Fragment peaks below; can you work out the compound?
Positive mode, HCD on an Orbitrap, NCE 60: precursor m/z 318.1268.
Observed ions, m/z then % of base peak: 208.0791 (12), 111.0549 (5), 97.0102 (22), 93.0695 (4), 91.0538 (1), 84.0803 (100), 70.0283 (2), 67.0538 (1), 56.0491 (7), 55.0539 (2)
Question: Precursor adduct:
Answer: [M+H]+
Question: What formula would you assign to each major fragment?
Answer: 208.0791 C11H14NOS+, 111.0549 C5H7N2O+, 97.0102 C5H5S+, 84.0803 C5H10N+, 56.0491 C3H6N+
Question: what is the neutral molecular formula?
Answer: C16H19N3O2S
Question: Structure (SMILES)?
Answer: Cc1nccc(OC2CCCN(C(=O)Cc3ccsc3)C2)n1
